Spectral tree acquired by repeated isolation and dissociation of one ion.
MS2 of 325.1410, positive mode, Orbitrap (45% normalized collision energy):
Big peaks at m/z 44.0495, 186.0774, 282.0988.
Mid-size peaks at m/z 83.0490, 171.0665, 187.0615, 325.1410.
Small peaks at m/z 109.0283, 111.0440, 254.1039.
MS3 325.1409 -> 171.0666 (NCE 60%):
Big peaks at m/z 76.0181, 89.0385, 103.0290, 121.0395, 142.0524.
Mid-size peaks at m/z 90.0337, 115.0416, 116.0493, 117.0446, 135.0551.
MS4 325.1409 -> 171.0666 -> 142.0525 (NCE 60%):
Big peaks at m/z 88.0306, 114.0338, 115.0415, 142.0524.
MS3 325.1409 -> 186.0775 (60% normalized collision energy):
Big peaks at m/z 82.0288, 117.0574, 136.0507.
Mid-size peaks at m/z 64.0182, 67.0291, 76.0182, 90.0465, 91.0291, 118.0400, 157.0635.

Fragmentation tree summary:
C16H17N6O2+ -(C7H9NO2)-> C9H8N5+
ADDUCT: [M+H]+
FORMULA: C16H16N6O2
SMILES: c1cnn(-c2cc(-c3noc(C45CNCC4COC5)n3)ccn2)c1
NAME: rac-4-{5-[(3aR,6aR)-hexahydro-1H-furo[3,4-c]pyrrol-3a-yl]-1,2,4-oxadiazol-3-yl}-2-(1H-pyrazol-1-yl)pyridine
